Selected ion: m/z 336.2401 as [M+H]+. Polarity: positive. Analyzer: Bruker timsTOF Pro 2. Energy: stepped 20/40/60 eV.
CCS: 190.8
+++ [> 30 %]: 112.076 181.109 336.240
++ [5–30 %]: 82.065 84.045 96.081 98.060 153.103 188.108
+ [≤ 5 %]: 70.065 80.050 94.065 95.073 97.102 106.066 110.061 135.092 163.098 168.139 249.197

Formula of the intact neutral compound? C17H29N5O2
Assigned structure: O=C(CCN1CCC(O)(Cn2ccnn2)C1)NCC1CCCCC1
